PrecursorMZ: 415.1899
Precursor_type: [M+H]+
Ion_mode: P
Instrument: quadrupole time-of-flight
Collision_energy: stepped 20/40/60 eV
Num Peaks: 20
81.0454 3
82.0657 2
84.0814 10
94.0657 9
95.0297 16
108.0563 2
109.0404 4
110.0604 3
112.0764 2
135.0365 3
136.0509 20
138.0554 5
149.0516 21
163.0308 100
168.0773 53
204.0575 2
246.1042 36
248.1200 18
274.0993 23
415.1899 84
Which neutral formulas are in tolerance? C20H23FN6O3 (+2.6 ppm), C28H22N4 (-4.4 ppm), C15H32ClFN6S2 (+5.7 ppm), C22H32ClFO2S (+7.4 ppm), C14H28ClFN6O5 (+7.8 ppm); 121 CHNOPSFCl formulas within 10 ppm
Predicted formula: C20H23FN6O3
Which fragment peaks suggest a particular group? 84.0814 = tetrahydropyridinium (piperidine type)
What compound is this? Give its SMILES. COCCn1cc(NC(=O)N2CCCC(c3nc(-c4cccc(F)c4)no3)C2)cn1
